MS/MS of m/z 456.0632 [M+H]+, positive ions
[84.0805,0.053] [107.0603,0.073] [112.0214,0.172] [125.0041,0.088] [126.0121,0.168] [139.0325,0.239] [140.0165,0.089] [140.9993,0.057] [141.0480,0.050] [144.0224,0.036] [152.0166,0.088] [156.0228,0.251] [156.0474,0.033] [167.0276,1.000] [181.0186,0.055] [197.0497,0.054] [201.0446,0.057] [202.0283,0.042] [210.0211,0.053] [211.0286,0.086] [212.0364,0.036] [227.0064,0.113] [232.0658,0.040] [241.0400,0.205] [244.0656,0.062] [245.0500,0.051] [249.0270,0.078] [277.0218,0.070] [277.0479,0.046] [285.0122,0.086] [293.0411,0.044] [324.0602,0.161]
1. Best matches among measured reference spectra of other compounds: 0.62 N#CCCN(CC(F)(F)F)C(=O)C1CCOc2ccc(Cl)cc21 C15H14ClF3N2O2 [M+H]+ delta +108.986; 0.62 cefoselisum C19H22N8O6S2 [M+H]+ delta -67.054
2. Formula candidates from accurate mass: C24H16ClF2NO2S (+0.2 ppm), C19H17Cl2F2N5S (+2.1 ppm), C16H17N5O7S2 (-2.2 ppm), C22H15FNO7P (-2.4 ppm); 177 CHNOPSFCl formulas within 5 ppm
3. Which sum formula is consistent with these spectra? C16H17N5O7S2
4. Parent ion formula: C16H18N5O7S2+
5. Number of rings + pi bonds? 11
6. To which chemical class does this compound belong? Organoheterocyclic compounds > Lactams > Beta lactams
7. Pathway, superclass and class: Amino acids and Peptides > β-lactams
8. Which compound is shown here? cefotaxime
9. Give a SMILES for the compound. CON=C(C(=O)NC1C(=O)N2C(C(=O)O)=C(COC(C)=O)CSC12)c1csc(N)n1
10. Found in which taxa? Melodinus khasianus, Melodinus cochinchinensis
11. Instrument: Orbitrap ID-X
12. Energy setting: NCE 20%
